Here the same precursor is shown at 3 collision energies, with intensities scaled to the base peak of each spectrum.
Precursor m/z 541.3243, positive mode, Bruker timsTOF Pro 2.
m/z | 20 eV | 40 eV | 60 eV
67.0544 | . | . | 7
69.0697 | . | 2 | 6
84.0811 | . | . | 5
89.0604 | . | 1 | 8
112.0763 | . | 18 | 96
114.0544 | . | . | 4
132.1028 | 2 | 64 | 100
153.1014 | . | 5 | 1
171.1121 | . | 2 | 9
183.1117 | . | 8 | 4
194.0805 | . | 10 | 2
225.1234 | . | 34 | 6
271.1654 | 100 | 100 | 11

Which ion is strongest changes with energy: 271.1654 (C13H23N2O4+) at the low end, 132.1028 (C6H14NO2+) at the high end.
1. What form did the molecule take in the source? [2M+H]+
2. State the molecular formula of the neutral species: C13H22N2O4
3. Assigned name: ethyl 3-[N-methyl-1-(7-oxoazepan-2-yl)formamido]propanoate
4. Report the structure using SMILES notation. CCOC(=O)CCN(C)C(=O)C1CCCCC(=O)N1
